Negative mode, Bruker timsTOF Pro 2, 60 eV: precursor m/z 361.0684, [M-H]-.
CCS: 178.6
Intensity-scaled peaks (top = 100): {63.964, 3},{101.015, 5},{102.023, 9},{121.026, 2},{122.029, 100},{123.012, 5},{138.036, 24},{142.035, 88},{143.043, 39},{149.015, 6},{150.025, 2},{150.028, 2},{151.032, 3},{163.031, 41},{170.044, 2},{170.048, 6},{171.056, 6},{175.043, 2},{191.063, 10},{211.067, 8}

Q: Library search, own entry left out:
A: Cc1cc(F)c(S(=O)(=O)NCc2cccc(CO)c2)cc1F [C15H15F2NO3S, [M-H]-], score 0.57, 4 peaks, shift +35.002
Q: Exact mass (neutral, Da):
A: 362.0748
Q: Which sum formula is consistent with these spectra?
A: C14H16F2N2O5S
Q: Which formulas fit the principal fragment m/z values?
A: 143.043 C6H5F2N2-, 138.036 C7H5FNO-, 122.029 C3H8NO2S-
Q: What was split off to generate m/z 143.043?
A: C8H10O5S
Q: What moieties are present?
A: carboxylic acid, amide, aniline nitrogen, sulfonamide, benzene ring, aryl fluoride
Q: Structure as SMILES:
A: CCCS(=O)(=O)Nc1cc(NC(=O)C2(C(=O)O)CC2)c(F)cc1F
Q: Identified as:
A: 1-{[2,4-difluoro-5-(propane-1-sulfonamido)phenyl]carbamoyl}cyclopropane-1-carboxylic acid
